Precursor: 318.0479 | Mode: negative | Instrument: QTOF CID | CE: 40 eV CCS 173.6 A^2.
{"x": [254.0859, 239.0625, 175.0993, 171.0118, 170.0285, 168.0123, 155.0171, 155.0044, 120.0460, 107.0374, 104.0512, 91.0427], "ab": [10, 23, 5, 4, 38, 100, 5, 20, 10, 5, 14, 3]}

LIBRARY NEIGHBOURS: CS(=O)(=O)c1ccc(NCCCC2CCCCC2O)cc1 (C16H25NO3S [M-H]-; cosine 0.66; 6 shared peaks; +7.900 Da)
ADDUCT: [M-H]-
NEUTRAL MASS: 319.0548
FORMULA: C12H17NO5S2
FRAGMENTS: 239.0625 C11H13NO3S-; 170.0285 C7H8NO2S-; 168.0123 C7H6NO2S-
RDBE: 5
SMILES: CS(=O)(=O)c1ccc(S(=O)(=O)NCC2CCCO2)cc1
